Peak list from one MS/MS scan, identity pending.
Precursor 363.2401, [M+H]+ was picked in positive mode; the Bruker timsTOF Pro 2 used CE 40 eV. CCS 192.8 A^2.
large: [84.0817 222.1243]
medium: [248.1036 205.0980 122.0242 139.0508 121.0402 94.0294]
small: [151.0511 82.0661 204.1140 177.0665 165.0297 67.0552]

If [M+H]+ is correct, the neutral compound is 363.2401 - 1.0073 = 362.2328 Da.
There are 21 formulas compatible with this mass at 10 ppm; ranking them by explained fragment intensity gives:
C19H30N4O3 +2.9 ppm, 100%
C14H31ClN8O +5.2 ppm, 94%
C12H30N10OS +1.0 ppm, 89%
C17H29F3N4O +9.6 ppm, 80%
C16H32ClFN6 -9.0 ppm, 76%
With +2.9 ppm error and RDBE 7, C19H30N4O3 fits the fragments better than the alternatives.
Annotated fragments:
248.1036 C12H14N3O3+, loss of C7H17N
222.1243 C11H16N3O2+, loss of C8H15NO
205.0980 C11H13N2O2+, loss of C8H18N2O
151.0511 C7H7N2O2+, loss of C12H24N2O
139.0508 C6H7N2O2+, loss of C13H24N2O
122.0242 C6H4NO2+, loss of C13H27N3O
121.0402 C6H5N2O+, loss of C13H26N2O2
94.0294 C5H4NO+, loss of C14H27N3O2
84.0817 C5H10N+, loss of C14H21N3O3; tetrahydropyridinium (piperidine type)
Fragment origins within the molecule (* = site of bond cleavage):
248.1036 *Oc1cccc(C(=O)NC2CCN(C(*)=O)CC2)n1
222.1243 *Oc1cccc(C(=O)NC2CCN(*)CC2)n1
151.0511 *C(=O)NC1CCN(C(*)=O)CC1
139.0508 *NC(=O)c1cccc(O*)n1
Output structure CC(C)Oc1cccc(C(=O)NC2CCN(C(=O)NC(C)(C)C)CC2)n1, formula C19H30N4O3.
